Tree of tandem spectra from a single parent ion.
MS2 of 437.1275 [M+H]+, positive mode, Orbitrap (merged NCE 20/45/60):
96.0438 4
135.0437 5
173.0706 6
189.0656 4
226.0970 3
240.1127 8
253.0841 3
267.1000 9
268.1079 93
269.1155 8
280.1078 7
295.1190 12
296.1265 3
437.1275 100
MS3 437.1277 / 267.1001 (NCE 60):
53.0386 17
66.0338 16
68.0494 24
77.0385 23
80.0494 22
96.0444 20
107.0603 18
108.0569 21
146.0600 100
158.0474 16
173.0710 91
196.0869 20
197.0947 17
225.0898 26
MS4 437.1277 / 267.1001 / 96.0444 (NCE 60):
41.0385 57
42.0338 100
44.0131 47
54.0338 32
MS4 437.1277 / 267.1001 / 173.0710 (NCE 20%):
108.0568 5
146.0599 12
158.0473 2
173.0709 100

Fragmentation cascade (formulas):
C22H21N4O4S+, minus C7H8NO2S gives C15H13N3O2+
Formula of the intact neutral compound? C22H20N4O4S. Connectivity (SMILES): COc1ccc(-c2cc3nc4c(c(=O)n3[nH]2)CN(S(=O)(=O)c2ccccc2)CC4)cc1.
